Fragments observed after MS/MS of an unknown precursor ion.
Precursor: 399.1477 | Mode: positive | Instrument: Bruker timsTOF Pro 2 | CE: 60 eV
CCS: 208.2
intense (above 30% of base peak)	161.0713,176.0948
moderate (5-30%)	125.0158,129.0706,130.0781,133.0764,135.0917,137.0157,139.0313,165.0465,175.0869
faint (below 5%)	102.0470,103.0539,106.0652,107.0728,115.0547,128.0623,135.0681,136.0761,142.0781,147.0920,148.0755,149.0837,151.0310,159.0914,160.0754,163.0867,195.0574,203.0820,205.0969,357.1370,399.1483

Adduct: [M+H]+
Neutral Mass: 398.1397
Precursor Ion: C22H24ClN2O3+
Fragments: 176.0948 C10H12N2O+, 161.0713 C9H9N2O+, 133.0764 C8H9N2+
Diagnostic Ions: 125.0158 = chlorobenzyl
Formula: C22H23ClN2O3
Rdbe: 12
Groups: amide, lactam, benzene ring, aryl chloride
Smiles: CN1C(=O)CCc2cc(NC(=O)C3(c4ccc(Cl)cc4)CCOCC3)ccc21
